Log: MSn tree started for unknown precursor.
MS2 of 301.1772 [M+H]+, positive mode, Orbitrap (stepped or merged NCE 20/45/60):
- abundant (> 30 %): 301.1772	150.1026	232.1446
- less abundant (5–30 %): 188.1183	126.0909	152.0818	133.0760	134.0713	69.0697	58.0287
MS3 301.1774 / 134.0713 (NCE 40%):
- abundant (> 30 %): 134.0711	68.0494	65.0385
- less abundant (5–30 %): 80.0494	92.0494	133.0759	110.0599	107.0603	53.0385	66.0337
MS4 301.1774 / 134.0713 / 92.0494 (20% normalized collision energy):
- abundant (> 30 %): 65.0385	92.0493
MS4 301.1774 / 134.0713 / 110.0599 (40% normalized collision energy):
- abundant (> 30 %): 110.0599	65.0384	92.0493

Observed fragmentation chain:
C15H21N6O+, minus C8H13N3O gives C7H8N3+, minus CH2N2 gives C6H6N+
Empirical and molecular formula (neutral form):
C15H20N6O
Candidate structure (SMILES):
Cc1cc(NCC2CCC(c3ncn[nH]3)O2)nc(C2CC2)n1
